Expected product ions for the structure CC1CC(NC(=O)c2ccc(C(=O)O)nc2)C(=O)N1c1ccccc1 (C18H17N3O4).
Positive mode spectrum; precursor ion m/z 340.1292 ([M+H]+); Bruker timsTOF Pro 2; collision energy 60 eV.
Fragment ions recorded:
dominant [30-100%] | 78.035, 118.065, 120.082, 144.081, 174.092
intermediate [5-30%] | 104.050, 122.025, 146.097
